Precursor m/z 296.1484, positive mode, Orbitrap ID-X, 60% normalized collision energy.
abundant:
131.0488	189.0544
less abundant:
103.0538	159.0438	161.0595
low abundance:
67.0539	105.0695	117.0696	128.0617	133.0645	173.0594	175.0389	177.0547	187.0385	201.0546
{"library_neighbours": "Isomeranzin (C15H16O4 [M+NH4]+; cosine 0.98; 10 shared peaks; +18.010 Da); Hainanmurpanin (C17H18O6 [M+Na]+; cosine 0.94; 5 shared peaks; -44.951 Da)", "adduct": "[M+NH4]+", "formula": "C15H18O5", "np_class": "Shikimates and Phenylpropanoids > Coumarins", "name": "Meranzin", "smiles": "COc1ccc2ccc(=O)oc2c1CC(O)C(C)(C)O", "reported_from": "Murraya paniculata, Phebalium tuberculosum, Murraya gleniei and others"}
